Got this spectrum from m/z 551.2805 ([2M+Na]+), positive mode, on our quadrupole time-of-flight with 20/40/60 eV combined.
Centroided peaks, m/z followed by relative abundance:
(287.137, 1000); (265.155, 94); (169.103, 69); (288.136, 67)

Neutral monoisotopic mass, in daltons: 264.1449. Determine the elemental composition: C12H19F3N2O. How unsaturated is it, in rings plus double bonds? 3.
